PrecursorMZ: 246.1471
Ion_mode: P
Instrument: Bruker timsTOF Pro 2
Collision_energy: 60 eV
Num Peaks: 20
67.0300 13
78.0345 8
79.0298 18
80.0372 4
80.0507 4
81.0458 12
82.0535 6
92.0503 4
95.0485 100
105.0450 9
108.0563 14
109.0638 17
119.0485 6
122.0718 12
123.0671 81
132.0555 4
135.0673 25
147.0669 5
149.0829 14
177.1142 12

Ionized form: [M+H]+
So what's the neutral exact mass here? 245.1389
Formula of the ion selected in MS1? C11H16N7+
What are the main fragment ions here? 135.0673 C6H7N4+, 123.0671 C5H7N4+, 95.0485 C4H5N3+
m/z 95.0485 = C4H5N3+
What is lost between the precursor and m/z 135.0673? C5H9N3
Anyone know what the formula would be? C11H15N7
Rings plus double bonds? 8
Key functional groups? aniline nitrogen; piperidine; pyrimidine
Annotation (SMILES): Nc1cc(N2CCC(n3ccnn3)CC2)ncn1
Assigned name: 6-[4-(1H-1,2,3-triazol-1-yl)piperidin-1-yl]pyrimidin-4-amine
